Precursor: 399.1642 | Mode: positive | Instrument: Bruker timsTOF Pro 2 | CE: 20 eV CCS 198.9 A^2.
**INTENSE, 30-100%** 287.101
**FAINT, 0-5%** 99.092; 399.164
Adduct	[M+H]+
Neutral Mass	398.1566
Candidate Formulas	C18H21F3N4O3 (+0.9 ppm), C21H20F2N4O2 (+3.7 ppm), C19H30Cl2F2O2 (-5.4 ppm), C19H19F5N4 (+9.9 ppm); 127 CHNOPSFCl formulas within 10 ppm
Formula	C18H21F3N4O3
Smiles	CC(C)c1noc(CN2CCN(C(=O)c3ccc(C(F)(F)F)cc3O)CC2)n1
